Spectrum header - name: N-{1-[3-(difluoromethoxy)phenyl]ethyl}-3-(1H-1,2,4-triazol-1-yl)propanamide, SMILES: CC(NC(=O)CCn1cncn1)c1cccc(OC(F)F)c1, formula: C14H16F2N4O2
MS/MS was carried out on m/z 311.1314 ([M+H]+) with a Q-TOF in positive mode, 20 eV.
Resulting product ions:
72.0445 (10), 141.0773 (2), 144.0811 (2), 171.0624 (7), 172.0875 (3), 174.0919 (2), 242.0992 (13), 243.1199 (11), 291.1257 (100), 311.1321 (50)
CCS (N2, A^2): 158.9
